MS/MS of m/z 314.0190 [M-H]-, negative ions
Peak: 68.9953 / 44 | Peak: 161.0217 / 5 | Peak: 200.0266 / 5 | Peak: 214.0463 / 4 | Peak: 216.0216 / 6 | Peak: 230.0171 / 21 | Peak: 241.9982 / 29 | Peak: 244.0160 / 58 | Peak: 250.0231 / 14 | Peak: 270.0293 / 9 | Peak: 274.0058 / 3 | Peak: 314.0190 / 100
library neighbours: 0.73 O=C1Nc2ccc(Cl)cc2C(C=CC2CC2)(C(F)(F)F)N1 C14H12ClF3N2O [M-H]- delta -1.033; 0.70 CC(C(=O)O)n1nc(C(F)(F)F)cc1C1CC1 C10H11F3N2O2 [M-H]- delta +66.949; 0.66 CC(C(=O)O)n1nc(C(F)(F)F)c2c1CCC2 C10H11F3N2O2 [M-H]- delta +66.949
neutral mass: 315.0274
formula: C14H9ClF3NO2
np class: Alkaloids > Tryptophan alkaloids
name: efavirenz
smiles: O=C1Nc2ccc(Cl)cc2C(C#CC2CC2)(C(F)(F)F)O1
reported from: Stachybotrys chartarum
instrument: Orbitrap ID-X
collision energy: NCE 20%
